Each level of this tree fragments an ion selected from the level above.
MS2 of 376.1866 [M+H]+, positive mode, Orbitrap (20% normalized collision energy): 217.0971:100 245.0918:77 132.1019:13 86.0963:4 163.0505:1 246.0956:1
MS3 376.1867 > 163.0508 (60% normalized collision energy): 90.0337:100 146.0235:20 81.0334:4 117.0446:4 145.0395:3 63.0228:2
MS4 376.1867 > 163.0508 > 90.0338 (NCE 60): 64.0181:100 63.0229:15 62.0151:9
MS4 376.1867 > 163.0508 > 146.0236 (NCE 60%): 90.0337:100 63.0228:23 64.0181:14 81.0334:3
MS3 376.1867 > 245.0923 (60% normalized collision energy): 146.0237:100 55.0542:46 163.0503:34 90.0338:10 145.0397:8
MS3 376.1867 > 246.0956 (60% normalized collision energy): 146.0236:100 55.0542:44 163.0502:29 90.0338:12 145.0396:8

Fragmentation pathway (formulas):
C19H26N3O5+ -(C11H19NO3)-> C8H7N2O2+ -(H3N)-> C8H4NO2+
C19H26N3O5+ -(C6H13NO2)-> C13H13N2O3+
Formula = C19H25N3O5
Class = Organic acids and derivatives > Carboxylic acids and derivatives
Smiles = CC(C)CC(NC(=O)C(C(C)C)n1c(=O)[nH]c2ccccc2c1=O)C(=O)O
Name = EiM07-17670
